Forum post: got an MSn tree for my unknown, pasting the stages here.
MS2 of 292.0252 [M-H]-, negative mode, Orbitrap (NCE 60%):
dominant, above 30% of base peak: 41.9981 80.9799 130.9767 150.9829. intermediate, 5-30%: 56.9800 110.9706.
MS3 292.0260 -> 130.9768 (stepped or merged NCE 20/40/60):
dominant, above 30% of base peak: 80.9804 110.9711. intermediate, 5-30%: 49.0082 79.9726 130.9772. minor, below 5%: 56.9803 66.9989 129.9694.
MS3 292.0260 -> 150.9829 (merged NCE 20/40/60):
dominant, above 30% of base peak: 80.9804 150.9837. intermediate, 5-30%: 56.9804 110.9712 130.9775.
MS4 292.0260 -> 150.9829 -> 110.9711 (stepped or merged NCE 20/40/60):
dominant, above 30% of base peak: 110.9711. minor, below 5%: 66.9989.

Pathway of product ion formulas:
C11H9F3NO3S- -(C6H8FNO3)-> C5HF2S-
C11H9F3NO3S- -(C6H7NO3)-> C5H2F3S- -(F2H2)-> C5FS-
- Formula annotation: C11H10F3NO3S
- Which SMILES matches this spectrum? C1CC1(CNC(=O)c1cscc1C(F)(F)F)C(=O)O
